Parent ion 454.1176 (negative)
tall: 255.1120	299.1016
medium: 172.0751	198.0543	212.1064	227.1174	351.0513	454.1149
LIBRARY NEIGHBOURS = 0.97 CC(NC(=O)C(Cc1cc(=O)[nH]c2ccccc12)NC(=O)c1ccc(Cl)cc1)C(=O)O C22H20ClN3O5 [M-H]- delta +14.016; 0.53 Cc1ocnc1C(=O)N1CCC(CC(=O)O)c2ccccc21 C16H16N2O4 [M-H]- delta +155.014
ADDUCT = [M-H]-
NEUTRAL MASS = 455.1248
FORMULA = C23H22ClN3O5
GROUPS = carboxylic acid; amide; benzene ring; pyridine; aryl chloride
SMILES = CCC(NC(=O)C(Cc1cc(=O)[nH]c2ccccc12)NC(=O)c1ccc(Cl)cc1)C(=O)O
INSTRUMENT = Orbitrap ID-X
COLLISION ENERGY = 20% (normalized)
